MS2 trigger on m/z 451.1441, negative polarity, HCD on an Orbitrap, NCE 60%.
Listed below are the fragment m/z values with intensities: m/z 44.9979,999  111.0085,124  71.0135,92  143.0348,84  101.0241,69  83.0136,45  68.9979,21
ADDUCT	[M+HCOO]-
FORMULA	C17H26O11
CLASS	Terpene glycosides
NP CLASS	Terpenoids; Monoterpenoids
GROUPS	ester, alcohol, methoxy, glycoside
NAME	6beta-hydroxyloganin
SMILES	COC(=O)C1=COC(OC2OC(CO)C(O)C(O)C2O)C2C(C)C(O)C(O)C12
REPORTED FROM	Nyctanthes arbor-tristis, Citharexylum spinosum, Citharexylum fruticosum, Citharexylum flexuosum, among others
